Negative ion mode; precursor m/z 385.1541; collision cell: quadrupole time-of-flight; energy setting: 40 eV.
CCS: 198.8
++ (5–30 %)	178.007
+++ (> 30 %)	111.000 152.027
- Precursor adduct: [M+HCOO]-
- Candidate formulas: C17H25ClN2O3 (+1.5 ppm), C16H25N2O4P (+2.1 ppm), C10H19F3N8O2 (-7.1 ppm), C15H24ClF3N2O (+8.7 ppm); 48 CHNOPSFCl formulas within 10 ppm
- Elemental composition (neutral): C17H25ClN2O3
- For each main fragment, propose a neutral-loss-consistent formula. 178.007 C9H5ClNO-, 152.027 C8H7ClN-, 111.000 C6H4Cl-
- Structural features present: methoxy, urea, benzene ring, aryl chloride
- Tentative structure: COCC(NC(=O)NC1CCOC(C)(C)C1)c1ccc(Cl)cc1
